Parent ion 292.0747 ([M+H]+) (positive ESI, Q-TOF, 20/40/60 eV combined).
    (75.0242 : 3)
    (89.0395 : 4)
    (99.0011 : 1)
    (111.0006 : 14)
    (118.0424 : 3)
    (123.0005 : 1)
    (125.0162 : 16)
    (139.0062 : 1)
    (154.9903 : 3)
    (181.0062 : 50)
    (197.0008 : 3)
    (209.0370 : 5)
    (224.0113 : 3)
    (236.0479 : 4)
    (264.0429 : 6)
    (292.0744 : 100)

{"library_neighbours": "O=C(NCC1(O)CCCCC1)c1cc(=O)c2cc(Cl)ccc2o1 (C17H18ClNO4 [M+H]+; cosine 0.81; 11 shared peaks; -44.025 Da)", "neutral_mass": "291.0662", "candidate_formulas": "C11H15FNO5P (+0.8 ppm), C8H13F4N3O2S (+3.3 ppm), C6H19ClN5O2PS (-3.9 ppm), C15H14ClNO3 (+4.1 ppm), C7H19Cl2N5OS (-4.5 ppm); 48 CHNOPSFCl formulas within 10 ppm", "formula": "C15H14ClNO3", "neutral_losses": "C2H4 (ethylene) to 264.0429", "smiles": "O=C(NCC1CCC1)c1cc(=O)c2cc(Cl)ccc2o1"}
